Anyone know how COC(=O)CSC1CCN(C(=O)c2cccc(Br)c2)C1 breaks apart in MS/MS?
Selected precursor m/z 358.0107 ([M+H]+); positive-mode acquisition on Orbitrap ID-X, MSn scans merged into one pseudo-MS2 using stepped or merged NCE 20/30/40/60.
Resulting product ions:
182.9440/1.00
76.0307/0.56
172.9596/0.35
75.0228/0.26
358.0099/0.25
252.0016/0.19
94.0412/0.14
154.9489/0.13
50.0151/0.07
159.0473/0.05
99.0261/0.05
65.0384/0.04
325.9839/0.04
66.0463/0.02
